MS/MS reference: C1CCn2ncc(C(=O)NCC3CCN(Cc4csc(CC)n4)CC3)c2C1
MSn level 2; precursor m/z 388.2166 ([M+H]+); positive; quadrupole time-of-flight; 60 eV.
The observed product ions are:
70.9953 165
94.0654 26
121.0399 74
121.0761 25
126.0377 238
149.0714 999
